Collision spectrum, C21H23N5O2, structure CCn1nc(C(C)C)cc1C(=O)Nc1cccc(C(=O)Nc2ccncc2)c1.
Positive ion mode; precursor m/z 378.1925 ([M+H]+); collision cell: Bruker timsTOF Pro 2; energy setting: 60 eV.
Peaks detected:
{186.067, 0.04}
{184.076, 0.05}
{173.071, 0.07}
{171.104, 0.03}
{170.062, 0.04}
{165.103, 1.00} C9H13N2O+
{157.088, 0.03}
{156.081, 0.05}
{146.024, 0.12} C8H4NO2+
{137.071, 0.67} C7H9N2O+
{135.056, 0.19} C7H7N2O+
{130.066, 0.03}
{129.070, 0.02}
{128.050, 0.03}
{122.048, 0.02}
{118.029, 0.07} C7H4NO+
{96.044, 0.20}
{95.061, 0.04} C5H7N2+
{90.034, 0.08} C6H4N+
{77.039, 0.09} C6H5+
CCS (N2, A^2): 210.8
